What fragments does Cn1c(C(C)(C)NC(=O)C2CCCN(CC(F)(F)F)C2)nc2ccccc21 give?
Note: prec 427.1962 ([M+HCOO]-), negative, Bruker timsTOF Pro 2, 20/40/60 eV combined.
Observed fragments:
131.0612 29 C8H7N2-
229.1165 8
361.1852 28
381.1916 100 C19H24F3N4O-
Ion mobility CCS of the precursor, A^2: 200.4
